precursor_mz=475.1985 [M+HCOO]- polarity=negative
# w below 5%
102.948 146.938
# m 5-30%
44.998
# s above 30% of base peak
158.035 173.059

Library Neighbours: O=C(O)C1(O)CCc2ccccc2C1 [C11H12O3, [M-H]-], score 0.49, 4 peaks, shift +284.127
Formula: C25H26N4O3
Rdbe: 15
Groups: amide, benzene ring, piperidine
Smiles: C1(c2nc(-c3ccc(NC(C)=O)cc3)no2)CCN(C(=O)C2(c3ccccc3)CC2)CC1
Name: N-(4-{5-[1-(1-PHENYLCYCLOPROPANECARBONYL)PIPERIDIN-4-YL]-1,2,4-OXADIAZOL-3-YL}PHENYL)ACETAMIDE
Instrument: Orbitrap ID-X
Collision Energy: NCE 60
